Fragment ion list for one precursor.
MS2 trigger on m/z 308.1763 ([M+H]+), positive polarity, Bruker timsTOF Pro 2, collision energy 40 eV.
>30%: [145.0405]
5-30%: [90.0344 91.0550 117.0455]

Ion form [M+H]+; neutral M computed as 308.1763 - 1.0073 = 307.1690.
Exam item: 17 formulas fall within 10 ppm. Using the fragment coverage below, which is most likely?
C19H21N3O +1.8 ppm, 100%
C16H22FN3O2 -1.9 ppm, 100%
C17H26NO2P -3.6 ppm, 100%
Result: C19H21N3O (+1.8 ppm, RDBE 11). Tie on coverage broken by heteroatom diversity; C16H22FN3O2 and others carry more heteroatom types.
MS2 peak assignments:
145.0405 C8H5N2O+, loss of C11H17N
117.0455 C7H5N2+, loss of C12H17NO
91.0550 C7H7+, loss of C12H15N3O; benzyl/tropylium
Match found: C19H21N3O / CCC(Cc1ccccc1)N(C)C(=O)c1cccc2cn[nH]c12
